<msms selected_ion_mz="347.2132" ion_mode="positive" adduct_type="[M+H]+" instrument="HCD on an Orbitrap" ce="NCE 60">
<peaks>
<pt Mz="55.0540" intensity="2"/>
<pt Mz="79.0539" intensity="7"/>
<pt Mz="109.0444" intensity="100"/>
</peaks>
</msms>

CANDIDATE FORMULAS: C12H29ClF2N6O (-0.1 ppm), C20H27FN2O2 (+0.8 ppm), C13H27FN8S (-1.2 ppm), C18H32FO3P (-4.0 ppm), C15H27F5N2O (+4.5 ppm); 16 CHNOPSFCl formulas within 5 ppm
FORMULA: C20H27FN2O2
PRECURSOR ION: C20H28FN2O2+
FRAGMENTS: 109.0444 C7H6F+, 79.0539 C6H7+
SMILES: O=C(CCC1CCCC1)NCC1CC(=O)N(Cc2ccc(F)cc2)C1
